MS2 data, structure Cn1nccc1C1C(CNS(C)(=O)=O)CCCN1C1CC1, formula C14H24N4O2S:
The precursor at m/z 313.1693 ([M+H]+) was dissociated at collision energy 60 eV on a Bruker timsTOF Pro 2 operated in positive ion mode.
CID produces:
| m/z | rel. int. |
|---|---|
| 80.050 | 316 |
| 94.065 | 186 |
| 95.060 | 999 |
| 106.065 | 138 |
| 109.076 | 195 |
| 119.061 | 132 |
| 133.076 | 237 |
| 149.108 | 141 |
